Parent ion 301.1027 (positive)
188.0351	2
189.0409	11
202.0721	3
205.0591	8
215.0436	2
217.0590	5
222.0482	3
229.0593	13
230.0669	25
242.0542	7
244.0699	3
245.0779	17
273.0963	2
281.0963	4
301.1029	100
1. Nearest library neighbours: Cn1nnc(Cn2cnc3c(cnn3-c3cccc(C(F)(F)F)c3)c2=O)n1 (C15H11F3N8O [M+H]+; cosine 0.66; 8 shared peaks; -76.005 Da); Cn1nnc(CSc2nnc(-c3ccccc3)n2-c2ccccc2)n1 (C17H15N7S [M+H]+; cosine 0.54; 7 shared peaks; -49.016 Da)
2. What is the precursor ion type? [M+H]+
3. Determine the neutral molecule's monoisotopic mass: 300.0946
4. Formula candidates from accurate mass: C11H11F3N6O (+2.6 ppm), C13H17F5S (-5.6 ppm), C12H20Cl2F2N2 (-5.8 ppm), C15H15F3O3 (-6.3 ppm), C8H15F3N6OS (-8.6 ppm); 49 CHNOPSFCl formulas within 10 ppm
5. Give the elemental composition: C11H11F3N6O
6. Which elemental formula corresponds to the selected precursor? C11H12F3N6O+
7. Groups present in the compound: trifluoromethyl
8. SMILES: Cn1nnc(Cn2nc(C3CC3)cc(C(F)(F)F)c2=O)n1
9. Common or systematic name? 6-cyclopropyl-2-[(2-methyl-2H-1,2,3,4-tetrazol-5-yl)methyl]-4-(trifluoromethyl)-2,3-dihydropyridazin-3-one
10. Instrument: Bruker timsTOF Pro 2
11. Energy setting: 20 eV
12. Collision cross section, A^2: 162.5
